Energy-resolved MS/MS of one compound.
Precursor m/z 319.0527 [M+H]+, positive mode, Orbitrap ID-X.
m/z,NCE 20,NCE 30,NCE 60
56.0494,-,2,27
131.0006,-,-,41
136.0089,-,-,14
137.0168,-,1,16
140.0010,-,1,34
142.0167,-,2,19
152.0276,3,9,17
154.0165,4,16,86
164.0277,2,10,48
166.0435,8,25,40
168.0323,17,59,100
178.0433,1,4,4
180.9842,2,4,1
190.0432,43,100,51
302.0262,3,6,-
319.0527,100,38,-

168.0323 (C7H7ClN3+) becomes the base peak at high energy, while 319.0527 (C13H12ClN6S+) holds that role at low energy.
Question: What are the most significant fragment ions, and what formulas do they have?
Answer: 190.0432 C9H8N3S+, 168.0323 C7H7ClN3+, 166.0435 C7H8N3S+, 164.0277 C7H6N3S+, 154.0165 C6H5ClN3+, 152.0276 C6H6N3S+, 142.0167 C5H5ClN3+, 140.0010 C5H3ClN3+
Question: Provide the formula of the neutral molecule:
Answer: C13H11ClN6S
Question: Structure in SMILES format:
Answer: Clc1cnc(NC2CN(c3ncnc4ccsc34)C2)nc1
